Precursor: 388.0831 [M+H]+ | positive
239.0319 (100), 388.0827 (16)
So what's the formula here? C17H16F3NO4S
Structure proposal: CN(C(=O)c1ccc(-c2cccc(C(F)(F)F)c2)o1)C1CCS(=O)(=O)C1
Which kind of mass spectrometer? Bruker timsTOF Pro 2
Which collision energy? 20 eV
CCS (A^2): 188.5
